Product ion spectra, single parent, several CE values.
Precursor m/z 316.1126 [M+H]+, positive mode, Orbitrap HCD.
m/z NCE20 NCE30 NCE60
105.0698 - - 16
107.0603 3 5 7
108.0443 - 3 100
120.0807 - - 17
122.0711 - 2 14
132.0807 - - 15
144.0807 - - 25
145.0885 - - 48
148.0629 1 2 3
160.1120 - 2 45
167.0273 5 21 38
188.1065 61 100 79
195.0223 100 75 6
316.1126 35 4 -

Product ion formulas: 195.0223 C8H7N2O2S+; 188.1065 C12H14NO+; 167.0273 C7H7N2OS+; 160.1120 C11H14N+; 145.0885 C10H11N+; 144.0807 C10H10N+; 132.0807 C9H10N+; 122.0711 C6H8N3+
Based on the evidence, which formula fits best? C16H17N3O2S
Best-matching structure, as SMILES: Cc1cccc(C)c1NC(=O)CC1CSc2nccc(=O)n21
